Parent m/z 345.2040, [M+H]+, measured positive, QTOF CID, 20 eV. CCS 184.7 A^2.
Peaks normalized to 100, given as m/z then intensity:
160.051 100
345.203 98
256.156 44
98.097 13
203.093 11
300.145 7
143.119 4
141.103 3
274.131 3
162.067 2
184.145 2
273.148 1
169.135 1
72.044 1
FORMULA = C17H24N6O2
SMILES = Cc1[nH]nc2ncc(C(=O)N3CCN(C(=O)N(C)C)CC3(C)C)cc12
